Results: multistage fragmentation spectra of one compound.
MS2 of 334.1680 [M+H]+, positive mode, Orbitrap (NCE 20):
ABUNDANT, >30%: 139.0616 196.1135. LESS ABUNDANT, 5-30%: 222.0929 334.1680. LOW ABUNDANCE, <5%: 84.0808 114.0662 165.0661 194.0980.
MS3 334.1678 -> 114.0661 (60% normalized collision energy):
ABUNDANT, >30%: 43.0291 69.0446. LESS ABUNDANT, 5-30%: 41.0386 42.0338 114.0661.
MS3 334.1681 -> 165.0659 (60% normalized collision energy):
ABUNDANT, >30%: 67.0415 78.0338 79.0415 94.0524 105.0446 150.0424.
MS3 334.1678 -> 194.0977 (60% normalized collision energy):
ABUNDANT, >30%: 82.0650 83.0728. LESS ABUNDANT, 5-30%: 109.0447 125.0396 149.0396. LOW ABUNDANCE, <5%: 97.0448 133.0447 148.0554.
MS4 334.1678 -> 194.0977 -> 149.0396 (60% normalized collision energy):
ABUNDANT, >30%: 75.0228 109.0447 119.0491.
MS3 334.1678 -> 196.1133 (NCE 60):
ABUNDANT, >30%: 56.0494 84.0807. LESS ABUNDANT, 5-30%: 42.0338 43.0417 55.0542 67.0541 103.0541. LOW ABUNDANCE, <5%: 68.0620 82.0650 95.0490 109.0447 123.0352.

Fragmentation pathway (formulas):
C16H21FN5O2+ -(C5H8N4O)-> C11H13FNO+ -(C2H7N)-> C9H6FO+
C16H21FN5O2+ -(C5H6N4O)-> C11H15FNO+
Which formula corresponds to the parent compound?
C16H20FN5O2
Inferred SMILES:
O=C(NCc1ncn(C)n1)N1CCCC1COc1ccc(F)cc1
